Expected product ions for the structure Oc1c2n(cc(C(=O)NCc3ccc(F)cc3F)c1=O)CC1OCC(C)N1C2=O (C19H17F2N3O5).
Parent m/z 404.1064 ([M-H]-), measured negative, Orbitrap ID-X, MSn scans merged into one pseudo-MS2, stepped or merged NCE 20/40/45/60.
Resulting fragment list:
126.019 / 81
133.004 / 74
136.040 / 148
177.030 / 230
205.061 / 176
277.042 / 213
305.037 / 218
404.105 / 1000
